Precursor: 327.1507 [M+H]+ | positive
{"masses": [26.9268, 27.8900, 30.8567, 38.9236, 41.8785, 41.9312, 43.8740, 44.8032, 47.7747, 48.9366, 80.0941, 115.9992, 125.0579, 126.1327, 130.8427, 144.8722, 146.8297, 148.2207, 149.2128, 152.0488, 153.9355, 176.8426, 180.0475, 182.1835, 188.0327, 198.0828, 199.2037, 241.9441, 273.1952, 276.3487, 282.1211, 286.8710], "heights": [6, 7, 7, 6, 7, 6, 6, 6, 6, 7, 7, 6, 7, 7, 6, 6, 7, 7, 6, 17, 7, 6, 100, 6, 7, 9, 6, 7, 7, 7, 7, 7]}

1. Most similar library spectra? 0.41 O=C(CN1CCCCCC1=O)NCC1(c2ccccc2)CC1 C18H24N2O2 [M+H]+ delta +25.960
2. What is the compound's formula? C19H19FN2O2
3. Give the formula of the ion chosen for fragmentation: C19H20FN2O2+
4. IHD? 11
5. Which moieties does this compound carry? amide, benzene ring, aryl fluoride
6. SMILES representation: CC(=O)Nc1ccc(F)c(C(=O)N2CC(Cc3ccccc3)C2)c1
7. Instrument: Bruker timsTOF Pro 2
8. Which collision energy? 40 eV
9. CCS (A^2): 258.8
